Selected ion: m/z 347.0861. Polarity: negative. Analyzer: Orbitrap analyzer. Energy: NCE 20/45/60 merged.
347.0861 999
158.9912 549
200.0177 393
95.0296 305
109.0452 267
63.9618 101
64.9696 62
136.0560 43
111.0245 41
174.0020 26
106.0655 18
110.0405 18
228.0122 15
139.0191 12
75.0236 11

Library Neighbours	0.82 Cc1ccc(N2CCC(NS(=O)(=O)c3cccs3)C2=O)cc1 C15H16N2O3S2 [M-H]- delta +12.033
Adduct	[M-H]-
Neutral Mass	348.0944
Candidate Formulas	C17H20ClF3S (+2.1 ppm), C17H17FN2O3S (-2.9 ppm), C11H17ClN6O5 (-4.4 ppm), C7H13ClF4N10 (-4.5 ppm); 56 CHNOPSFCl formulas within 5 ppm
Formula	C17H17FN2O3S
Rdbe	10
Name	3-FLUORO-N-[1-(4-METHYLPHENYL)-2-OXOPYRROLIDIN-3-YL]BENZENE-1-SULFONAMIDE
Smiles	C1(=O)C(NS(=O)(=O)c2cccc(F)c2)CCN1c1ccc(C)cc1
